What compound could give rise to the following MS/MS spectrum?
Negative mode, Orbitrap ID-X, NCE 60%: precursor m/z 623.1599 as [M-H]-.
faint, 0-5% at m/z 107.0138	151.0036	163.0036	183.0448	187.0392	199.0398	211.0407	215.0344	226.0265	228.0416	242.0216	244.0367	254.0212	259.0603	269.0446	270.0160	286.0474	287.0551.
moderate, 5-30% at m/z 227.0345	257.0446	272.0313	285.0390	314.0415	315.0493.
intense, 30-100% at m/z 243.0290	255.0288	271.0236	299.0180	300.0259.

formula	C28H32O16
smiles	COc1cc(-c2oc3cc(O)cc(O)c3c(=O)c2OC2OC(COC3OC(C)C(O)C(O)C3O)C(O)C(O)C2O)ccc1O
reported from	Calendula officinalis, Ginkgo biloba and others
